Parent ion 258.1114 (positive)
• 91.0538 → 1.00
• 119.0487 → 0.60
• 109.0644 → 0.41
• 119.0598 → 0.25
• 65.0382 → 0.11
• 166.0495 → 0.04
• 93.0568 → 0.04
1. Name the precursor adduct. [M+H]+
2. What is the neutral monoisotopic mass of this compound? 257.1052
3. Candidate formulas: C8H12FN7O2 (+1.8 ppm), C8H20FN3OS2 (+3.7 ppm), C15H15NO3 (-4.2 ppm); 10 CHNOPSFCl formulas within 5 ppm
4. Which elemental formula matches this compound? C15H15NO3
5. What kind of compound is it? Organooxygen compounds / Carbonyl compounds
6. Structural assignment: Cc1ccc(C(=O)c2ccc(CC(=O)O)n2C)cc1
7. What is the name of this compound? tolmetin
8. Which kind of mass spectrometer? Orbitrap ID-X
9. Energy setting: NCE 60
